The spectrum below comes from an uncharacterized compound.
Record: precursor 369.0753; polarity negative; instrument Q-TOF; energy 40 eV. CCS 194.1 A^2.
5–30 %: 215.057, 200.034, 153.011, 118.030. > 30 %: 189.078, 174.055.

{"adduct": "[M-H]-", "neutral_mass": "370.0833", "precursor_ion": "C18H14ClN4O3-", "fragments": "215.057 C10H7N4O2-; 189.078 C9H9N4O-; 153.011 C8H6ClO-", "formula": "C18H15ClN4O3", "rdbe": "13", "groups": "amide, methoxy, benzene ring, aryl chloride", "smiles": "COc1ccccc1-c1nnc(NC(=O)C2Cc3cc(Cl)ccc3O2)[nH]1"}
